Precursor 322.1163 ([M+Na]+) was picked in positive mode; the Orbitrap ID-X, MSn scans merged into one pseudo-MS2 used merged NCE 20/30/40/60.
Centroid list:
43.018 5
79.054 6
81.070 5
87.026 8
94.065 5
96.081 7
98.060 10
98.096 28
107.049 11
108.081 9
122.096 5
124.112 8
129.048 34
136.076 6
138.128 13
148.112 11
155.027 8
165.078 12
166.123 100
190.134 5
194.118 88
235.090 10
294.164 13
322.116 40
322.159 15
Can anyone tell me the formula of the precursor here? C16H17N3NaO3+. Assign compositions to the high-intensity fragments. 98.060 C5H8NO+; 96.081 C6H10N+; 94.065 C6H8N+; 81.070 C6H9+; 79.054 C6H7+; 43.018 C2H3O+. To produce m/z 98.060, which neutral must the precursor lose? C11H9N2NaO2. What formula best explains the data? C16H17N3O3. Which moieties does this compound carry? amide; benzene ring; pyrimidine. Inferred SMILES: c1ccc(Oc2cnc(NC(=O)C3CCCCO3)nc2)cc1. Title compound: N-(5-phenoxypyrimidin-2-yl)oxane-2-carboxamide.
